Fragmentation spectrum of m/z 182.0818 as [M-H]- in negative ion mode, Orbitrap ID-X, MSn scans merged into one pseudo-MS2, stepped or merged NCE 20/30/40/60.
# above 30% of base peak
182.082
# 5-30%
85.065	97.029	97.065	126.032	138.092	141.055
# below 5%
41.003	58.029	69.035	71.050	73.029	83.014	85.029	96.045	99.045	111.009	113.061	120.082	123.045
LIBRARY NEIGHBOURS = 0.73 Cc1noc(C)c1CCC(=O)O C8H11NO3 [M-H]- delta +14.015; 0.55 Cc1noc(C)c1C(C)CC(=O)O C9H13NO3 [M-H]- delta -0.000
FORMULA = C9H13NO3
NEUTRAL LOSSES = CO2 (carbon dioxide) to 138.092
NAME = 3-(dimethyl-1,2-oxazol-4-yl)-2-methylpropanoic acid
SMILES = Cc1noc(C)c1CC(C)C(=O)O
